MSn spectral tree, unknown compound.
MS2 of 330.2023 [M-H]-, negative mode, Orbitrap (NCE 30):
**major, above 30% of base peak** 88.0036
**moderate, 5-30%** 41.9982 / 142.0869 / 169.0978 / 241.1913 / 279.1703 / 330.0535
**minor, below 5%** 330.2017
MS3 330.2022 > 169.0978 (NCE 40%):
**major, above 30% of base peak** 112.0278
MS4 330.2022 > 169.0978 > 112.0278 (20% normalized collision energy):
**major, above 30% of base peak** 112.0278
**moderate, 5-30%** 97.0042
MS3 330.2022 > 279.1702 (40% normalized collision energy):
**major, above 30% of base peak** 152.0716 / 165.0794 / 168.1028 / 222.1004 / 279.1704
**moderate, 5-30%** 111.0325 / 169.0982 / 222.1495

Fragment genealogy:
C15H28N3O5- -(C7H15NO3)-> C8H13N2O2- -(C4H9)-> C4H4N2O2-
C15H28N3O5- -(H5NO2)-> C15H23N2O3-
Formula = C15H29N3O5
Smiles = O=C(NC)C(NC(=O)C(CC(C)C)C(O)C(=O)NO)C(C)(C)C
Name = Marimastat
